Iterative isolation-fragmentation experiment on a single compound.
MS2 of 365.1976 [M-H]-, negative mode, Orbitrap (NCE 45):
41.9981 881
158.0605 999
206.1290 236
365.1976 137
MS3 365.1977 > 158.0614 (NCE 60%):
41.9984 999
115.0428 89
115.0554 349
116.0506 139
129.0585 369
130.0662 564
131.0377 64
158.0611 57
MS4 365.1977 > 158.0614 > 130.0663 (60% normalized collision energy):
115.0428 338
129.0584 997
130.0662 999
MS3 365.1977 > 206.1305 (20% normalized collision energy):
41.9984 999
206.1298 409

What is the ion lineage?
C21H25N4O2- -(C11H17N3O)-> C10H8NO- -(CO)-> C9H8N-
C21H25N4O2- -(C10H9NO)-> C11H16N3O-
Formula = C21H26N4O2
Smiles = Cn1cc(C(=O)NCCC2C(=O)Nc3ccccc32)c(C2CCCCC2)n1
